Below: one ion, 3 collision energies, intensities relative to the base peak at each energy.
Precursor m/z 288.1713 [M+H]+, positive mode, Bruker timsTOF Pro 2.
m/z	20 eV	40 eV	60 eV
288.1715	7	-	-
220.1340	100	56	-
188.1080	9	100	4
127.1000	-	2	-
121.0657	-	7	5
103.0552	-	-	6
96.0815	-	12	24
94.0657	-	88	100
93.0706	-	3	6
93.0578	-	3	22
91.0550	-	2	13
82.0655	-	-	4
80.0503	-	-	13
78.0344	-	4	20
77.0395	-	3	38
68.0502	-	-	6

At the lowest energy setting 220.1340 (C13H18NO2+) is the base peak; at the highest, 94.0657 (C6H8N+) is.
Question: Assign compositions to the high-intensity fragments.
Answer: 220.1340 C13H18NO2+, 188.1080 C12H14NO+, 96.0815 C6H10N+, 94.0657 C6H8N+, 93.0578 C6H7N+, 91.0550 C7H7+, 80.0503 C5H6N+, 78.0344 C5H4N+
Question: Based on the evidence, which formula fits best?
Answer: C16H21N3O2
Question: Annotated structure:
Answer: c1(C2CC(OC)CN2CCOc2ccccc2)ncc[nH]1
